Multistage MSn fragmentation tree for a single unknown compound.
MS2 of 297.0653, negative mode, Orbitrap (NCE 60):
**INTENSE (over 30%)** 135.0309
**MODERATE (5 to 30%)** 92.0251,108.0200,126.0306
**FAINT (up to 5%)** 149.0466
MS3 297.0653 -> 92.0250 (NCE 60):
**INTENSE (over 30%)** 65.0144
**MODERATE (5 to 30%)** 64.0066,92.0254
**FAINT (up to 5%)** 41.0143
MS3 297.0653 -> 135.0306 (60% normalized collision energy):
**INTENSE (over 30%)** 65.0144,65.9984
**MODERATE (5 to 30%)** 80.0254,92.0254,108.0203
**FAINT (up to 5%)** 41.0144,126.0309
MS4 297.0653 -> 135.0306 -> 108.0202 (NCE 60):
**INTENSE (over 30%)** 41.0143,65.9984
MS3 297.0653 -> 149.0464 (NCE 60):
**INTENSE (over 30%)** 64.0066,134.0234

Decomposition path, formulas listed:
C11H13N4O4S- -(C6H10O3S)-> C5H3N4O- -(CHN)-> C4H2N3O-
C11H13N4O4S- -(C5H8O3S)-> C6H5N4O-
Precursor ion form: [M-H]-
Best-fit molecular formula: C11H14N4O4S
Resolved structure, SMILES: CSCC1OC(n2cnc3c(=O)nc[nH]c32)C(O)C1O
Record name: 5'-Methylthioinosine
